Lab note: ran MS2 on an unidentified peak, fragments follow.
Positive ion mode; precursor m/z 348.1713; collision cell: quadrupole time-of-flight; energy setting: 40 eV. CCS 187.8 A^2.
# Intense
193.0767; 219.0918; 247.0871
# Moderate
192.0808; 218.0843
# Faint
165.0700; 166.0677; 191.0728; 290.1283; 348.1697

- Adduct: [M+H]+
- Exact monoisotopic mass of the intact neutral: 347.1634
- Write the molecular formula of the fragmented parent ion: C21H22N3O2+
- Exercise: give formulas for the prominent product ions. 247.0871 C16H11N2O+, 219.0918 C15H11N2+, 218.0843 C15H10N2+
- What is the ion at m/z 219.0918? C15H11N2+
- Seeing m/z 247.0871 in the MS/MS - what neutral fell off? C5H11NO
- Molecular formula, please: C21H21N3O2
- Hydrogen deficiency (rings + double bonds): 13
- Detected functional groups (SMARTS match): amide, benzene ring, morpholine, pyrazole
- Putative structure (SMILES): C(=O)(c1cccc(-n2nccc2-c2ccccc2)c1)N1CCOCC1C
